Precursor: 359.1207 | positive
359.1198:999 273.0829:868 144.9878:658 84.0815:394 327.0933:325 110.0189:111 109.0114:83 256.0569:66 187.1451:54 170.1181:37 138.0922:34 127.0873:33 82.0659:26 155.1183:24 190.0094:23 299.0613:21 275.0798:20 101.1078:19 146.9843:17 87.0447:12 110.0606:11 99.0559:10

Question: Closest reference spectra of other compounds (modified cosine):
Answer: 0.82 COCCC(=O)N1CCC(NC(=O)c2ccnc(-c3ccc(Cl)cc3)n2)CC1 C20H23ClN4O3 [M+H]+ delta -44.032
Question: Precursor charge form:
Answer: [M+H]+
Question: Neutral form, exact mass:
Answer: 358.1118
Question: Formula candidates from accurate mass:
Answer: C16H23ClN2O3S (+4.6 ppm), C14H14F4N6O (-8.7 ppm), C15H12F2N8O (+9.0 ppm); 102 CHNOPSFCl formulas within 10 ppm
Question: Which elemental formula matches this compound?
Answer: C16H23ClN2O3S
Question: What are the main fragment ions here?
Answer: 273.0829 C12H18ClN2OS+; 144.9878 C6H6ClS+; 84.0815 C5H10N+
Question: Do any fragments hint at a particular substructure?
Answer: 84.0815 = tetrahydropyridinium (piperidine type)
Question: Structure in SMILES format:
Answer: COCCC(=O)N1CCC(NC(=O)C(C)c2ccc(Cl)s2)CC1
Question: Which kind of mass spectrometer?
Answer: Bruker timsTOF Pro 2
Question: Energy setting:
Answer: 20/40/60 eV combined
